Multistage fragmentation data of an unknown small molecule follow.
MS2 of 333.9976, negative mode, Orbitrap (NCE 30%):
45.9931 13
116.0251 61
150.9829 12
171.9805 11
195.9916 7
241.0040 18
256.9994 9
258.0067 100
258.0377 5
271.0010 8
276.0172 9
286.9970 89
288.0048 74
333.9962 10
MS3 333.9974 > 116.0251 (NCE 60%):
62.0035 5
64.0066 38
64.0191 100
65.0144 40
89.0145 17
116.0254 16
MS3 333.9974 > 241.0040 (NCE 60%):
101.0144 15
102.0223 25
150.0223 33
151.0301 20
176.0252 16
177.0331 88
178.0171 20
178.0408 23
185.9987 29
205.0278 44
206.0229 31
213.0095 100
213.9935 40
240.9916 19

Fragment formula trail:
C12H5ClN5O5- -(C6H3ClN2O5)-> C6H2N3-
C12H5ClN5O5- -(HN2O4)-> C12H4ClN3O-
Adduct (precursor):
[M-H]-
Suggest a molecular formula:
C12H6ClN5O5
Suggested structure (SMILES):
c1([N+](=O)[O-])c(Nc2ccc(Cl)c([N+](=O)[O-])c2)ccc2nonc12
Proposed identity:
HIF-2alpha-IN-3
